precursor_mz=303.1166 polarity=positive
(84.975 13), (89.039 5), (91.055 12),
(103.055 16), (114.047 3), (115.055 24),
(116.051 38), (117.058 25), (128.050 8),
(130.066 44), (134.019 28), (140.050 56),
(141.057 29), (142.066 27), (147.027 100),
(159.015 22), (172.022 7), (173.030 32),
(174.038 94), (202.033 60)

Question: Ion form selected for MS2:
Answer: [M+H]+
Question: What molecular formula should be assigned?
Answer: C16H18N2O2S
Question: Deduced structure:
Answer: Cc1ccccc1-c1nc(C(=O)NC2CCC(O)C2)cs1
Question: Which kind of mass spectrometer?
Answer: Bruker timsTOF Pro 2
Question: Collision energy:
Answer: 60 eV
Question: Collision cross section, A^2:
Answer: 173.9
